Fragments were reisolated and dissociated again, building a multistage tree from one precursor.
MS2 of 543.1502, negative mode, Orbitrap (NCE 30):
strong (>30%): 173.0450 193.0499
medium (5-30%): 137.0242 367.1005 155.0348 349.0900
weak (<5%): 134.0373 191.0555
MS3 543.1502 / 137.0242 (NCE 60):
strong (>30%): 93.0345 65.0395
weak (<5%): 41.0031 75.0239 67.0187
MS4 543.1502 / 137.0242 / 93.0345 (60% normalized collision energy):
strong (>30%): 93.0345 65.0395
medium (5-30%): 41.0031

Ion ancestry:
C27H27O12-, minus C20H22O9 gives C7H5O3-, minus CO2 gives C6H5O-
{"adduct": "[M-H]-", "formula": "C27H28O12", "class": "Organooxygen compounds / Alcohols and polyols", "np_class": "Shikimates and Phenylpropanoids / Phenylpropanoids (C6-C3) / Cinnamic acids and derivatives", "smiles": "COc1cc(C=CC(=O)OC2CC(O)(C(=O)O)CC(O)C2OC(=O)C=Cc2ccc(O)c(OC)c2)ccc1O", "name": "4,5-Diferuloylquinic acid", "reported_from": "Artemisia annua"}
